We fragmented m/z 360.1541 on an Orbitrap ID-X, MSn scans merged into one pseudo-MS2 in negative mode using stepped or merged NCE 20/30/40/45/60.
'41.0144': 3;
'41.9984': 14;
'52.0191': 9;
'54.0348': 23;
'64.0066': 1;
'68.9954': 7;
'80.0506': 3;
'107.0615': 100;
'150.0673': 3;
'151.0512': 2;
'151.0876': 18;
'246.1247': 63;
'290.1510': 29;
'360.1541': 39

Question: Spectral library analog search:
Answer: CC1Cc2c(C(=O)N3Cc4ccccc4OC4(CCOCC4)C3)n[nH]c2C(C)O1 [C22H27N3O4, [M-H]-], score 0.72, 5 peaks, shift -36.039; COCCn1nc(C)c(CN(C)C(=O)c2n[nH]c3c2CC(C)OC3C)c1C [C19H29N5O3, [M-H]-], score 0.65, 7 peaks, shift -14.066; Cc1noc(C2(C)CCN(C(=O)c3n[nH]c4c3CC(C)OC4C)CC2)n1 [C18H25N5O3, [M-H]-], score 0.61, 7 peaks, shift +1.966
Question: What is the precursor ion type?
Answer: [M-H]-
Question: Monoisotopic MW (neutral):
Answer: 361.1613
Question: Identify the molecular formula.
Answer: C16H22F3N3O3
Question: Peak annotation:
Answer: 290.1510 C15H20N3O3-, 246.1247 C13H16N3O2-, 151.0876 C8H11N2O-, 107.0615 C6H7N2-, 54.0348 C3H4N-
Question: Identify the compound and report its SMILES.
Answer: CC1Cc2c(C(=O)NC3CCC(O)(C(F)(F)F)CC3)n[nH]c2C(C)O1
